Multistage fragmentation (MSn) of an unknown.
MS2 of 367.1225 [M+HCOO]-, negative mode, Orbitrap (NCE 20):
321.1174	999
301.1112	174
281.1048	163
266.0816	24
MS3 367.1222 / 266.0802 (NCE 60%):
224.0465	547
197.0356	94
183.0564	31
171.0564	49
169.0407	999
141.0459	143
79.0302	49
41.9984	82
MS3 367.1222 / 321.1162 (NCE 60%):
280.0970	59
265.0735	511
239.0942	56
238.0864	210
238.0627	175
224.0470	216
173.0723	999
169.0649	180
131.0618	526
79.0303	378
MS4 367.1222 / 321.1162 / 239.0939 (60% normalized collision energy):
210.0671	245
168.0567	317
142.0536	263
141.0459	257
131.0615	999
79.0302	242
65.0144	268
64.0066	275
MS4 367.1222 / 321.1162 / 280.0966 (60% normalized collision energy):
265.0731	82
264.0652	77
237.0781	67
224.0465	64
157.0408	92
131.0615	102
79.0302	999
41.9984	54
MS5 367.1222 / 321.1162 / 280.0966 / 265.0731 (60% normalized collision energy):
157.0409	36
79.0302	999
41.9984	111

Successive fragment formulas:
C16H17F2N4O4-, minus C2H7F2O2 gives C14H10N4O2-
C16H17F2N4O4-, minus CH2O2 gives C15H15F2N4O2-, minus C2H4F2O gives C13H11N4O-
C16H17F2N4O4-, minus CH2O2 gives C15H15F2N4O2-, minus F2H3 gives C15H12N4O2-, minus CH3 gives C14H9N4O2-
Q: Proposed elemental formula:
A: C15H16F2N4O2
Q: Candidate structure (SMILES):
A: CC(=O)Nc1cc(C(=O)Nc2cnn(C)c2C(F)F)ccc1C
